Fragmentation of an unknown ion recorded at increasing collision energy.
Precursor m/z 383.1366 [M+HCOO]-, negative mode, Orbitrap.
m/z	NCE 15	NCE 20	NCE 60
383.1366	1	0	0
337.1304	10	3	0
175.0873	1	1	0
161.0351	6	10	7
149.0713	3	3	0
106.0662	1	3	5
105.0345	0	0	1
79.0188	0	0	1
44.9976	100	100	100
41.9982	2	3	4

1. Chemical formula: C18H18N4O3
2. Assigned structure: c1cc(=O)n(CCNC(=O)Nc2cccc(C)c2)nc1-c1ccco1
